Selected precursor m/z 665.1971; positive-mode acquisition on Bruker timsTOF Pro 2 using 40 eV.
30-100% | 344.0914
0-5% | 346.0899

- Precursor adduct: [2M+Na]+
- What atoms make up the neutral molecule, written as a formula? C16H19NO4S
- Precursor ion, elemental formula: C32H38N2NaO8S2+
